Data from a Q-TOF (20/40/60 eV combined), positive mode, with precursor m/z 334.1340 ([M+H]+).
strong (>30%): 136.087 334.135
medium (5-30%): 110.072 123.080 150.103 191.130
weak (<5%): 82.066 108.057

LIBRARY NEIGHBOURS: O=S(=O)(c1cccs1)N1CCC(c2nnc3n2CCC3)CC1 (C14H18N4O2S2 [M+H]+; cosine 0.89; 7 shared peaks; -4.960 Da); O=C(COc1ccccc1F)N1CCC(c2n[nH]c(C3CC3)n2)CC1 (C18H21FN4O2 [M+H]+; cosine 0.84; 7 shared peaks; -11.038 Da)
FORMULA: C15H19N5O2S
RDBE: 9
SMILES: O=S(=O)(c1cccnc1)N1CCC(c2nnc3n2CCC3)CC1
